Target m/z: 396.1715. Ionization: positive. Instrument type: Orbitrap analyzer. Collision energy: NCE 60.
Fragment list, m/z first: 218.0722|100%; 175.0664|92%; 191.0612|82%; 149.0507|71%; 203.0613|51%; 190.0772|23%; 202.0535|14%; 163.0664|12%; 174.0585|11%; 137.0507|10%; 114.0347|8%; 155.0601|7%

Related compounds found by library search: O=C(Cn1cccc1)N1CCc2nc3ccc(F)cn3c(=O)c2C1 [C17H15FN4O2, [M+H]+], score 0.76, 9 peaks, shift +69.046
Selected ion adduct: [M+H]+
Which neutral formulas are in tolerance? C22H22FN3O3 (-0.7 ppm), C17H23ClFN7O (+1.4 ppm), C18H31Cl2NO4 (+3.1 ppm), C15H19F2N9O2 (+3.2 ppm), C19H29ClF3NS (-4.8 ppm); 49 CHNOPSFCl formulas within 5 ppm
Molecular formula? C22H22FN3O3
Functional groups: amide, benzene ring, pyridine, pyrimidine, aryl fluoride
Predicted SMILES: c1(=O)c2c(nc3ccc(F)cn13)CCN(C(=O)COc1ccc(C(C)C)cc1)C2
